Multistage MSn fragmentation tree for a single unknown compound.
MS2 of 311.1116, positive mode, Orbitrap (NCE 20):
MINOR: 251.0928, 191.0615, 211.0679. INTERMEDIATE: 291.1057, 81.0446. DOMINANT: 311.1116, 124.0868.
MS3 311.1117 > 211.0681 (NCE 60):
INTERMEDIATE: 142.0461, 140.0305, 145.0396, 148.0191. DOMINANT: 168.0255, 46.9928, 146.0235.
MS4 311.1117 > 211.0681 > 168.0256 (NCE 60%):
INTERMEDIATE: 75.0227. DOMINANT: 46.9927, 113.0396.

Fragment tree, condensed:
C14H14F3N4O+ -(C4H5FN2)-> C10H9F2N2O+ -(C2H5N)-> C8H4F2NO+
Q: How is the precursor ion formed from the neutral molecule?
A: [M+H]+
Q: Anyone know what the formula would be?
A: C14H13F3N4O
Q: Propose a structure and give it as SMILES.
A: O=C(Nc1ccccc1C(F)(F)F)N1CCn2cncc2C1
